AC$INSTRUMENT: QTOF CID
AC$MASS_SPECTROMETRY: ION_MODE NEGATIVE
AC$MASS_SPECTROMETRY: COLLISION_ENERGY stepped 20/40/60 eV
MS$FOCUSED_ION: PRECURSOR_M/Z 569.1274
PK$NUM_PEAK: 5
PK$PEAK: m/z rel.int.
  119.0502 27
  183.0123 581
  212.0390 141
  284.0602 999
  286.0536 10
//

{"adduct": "[2M-H]-", "formula": "C12H15NO5S", "smiles": "CC(C(=O)O)N(C)S(=O)(=O)c1ccc2c(c1)CCO2"}
